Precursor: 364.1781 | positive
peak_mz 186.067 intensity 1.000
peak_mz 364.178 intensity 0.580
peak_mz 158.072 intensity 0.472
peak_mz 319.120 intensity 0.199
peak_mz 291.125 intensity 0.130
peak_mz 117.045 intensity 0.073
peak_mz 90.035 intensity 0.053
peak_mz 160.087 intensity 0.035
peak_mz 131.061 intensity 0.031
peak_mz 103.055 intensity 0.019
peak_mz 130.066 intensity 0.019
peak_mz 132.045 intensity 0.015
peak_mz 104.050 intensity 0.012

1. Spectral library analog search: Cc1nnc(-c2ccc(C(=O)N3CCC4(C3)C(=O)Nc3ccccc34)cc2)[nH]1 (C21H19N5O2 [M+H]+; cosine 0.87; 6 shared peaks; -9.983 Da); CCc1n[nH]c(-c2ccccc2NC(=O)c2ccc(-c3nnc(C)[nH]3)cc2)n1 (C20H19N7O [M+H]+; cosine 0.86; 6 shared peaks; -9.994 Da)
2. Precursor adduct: [M+H]+
3. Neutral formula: C20H21N5O2
4. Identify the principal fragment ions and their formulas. 319.120 C18H15N4O2+; 291.125 C17H15N4O+; 186.067 C10H8N3O+; 160.087 C9H10N3+; 158.072 C9H8N3+; 131.061 C8H7N2+; 90.035 C6H4N+
5. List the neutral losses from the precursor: C2H7N (dimethylamine or ethylamine) to 319.120
6. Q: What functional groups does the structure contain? amide, benzene ring
7. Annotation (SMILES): c1cc(C(=O)Nc2ccc(CC(=O)N(C)C)cc2)ccc1-c1nnc(C)[nH]1
8. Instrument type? Bruker timsTOF Pro 2
9. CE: stepped 20/40/60 eV
